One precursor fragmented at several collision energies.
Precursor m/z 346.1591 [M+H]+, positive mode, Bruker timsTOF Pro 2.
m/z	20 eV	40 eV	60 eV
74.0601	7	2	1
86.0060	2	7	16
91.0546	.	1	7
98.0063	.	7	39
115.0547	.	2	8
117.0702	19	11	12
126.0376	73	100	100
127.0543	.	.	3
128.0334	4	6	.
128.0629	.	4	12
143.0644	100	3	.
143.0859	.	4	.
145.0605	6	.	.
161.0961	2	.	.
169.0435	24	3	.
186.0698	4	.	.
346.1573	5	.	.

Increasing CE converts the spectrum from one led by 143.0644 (C6H11N2S+) to one led by 126.0376 (C6H8NS+).
Peak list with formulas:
169.0435 C7H9N2OS+, 143.0644 C6H11N2S+, 128.0629 C10H8+, 126.0376 C6H8NS+, 117.0702 C9H9+, 98.0063 C4H4NS+, 86.0060 C3H4NS+
Anyone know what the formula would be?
C18H23N3O2S
Top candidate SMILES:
CCC(NC(=O)NC1CCOC(c2ccccc2)C1)c1nccs1
